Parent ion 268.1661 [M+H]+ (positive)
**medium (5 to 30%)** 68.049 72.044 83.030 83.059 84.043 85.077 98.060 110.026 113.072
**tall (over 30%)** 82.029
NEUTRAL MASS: 267.1583
CANDIDATE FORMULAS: C13H21N3O3 (+2.0 ppm), C11H23F2N3S (+2.8 ppm), C11H26NO4P (-4.2 ppm), C8H22ClN7O (+5.2 ppm), C13H24ClF2N (+8.6 ppm); 10 CHNOPSFCl formulas within 10 ppm
FORMULA: C13H21N3O3
FRAGMENTS: 110.026 C5H4NO2+; 82.029 C4H4NO+; 68.049 C4H6N+
SMILES: o1nc(C)cc1C(=O)N1CCN(C(CC)CO)CC1
INSTRUMENT: Bruker timsTOF Pro 2
COLLISION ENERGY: 60 eV
CCS: 166.2
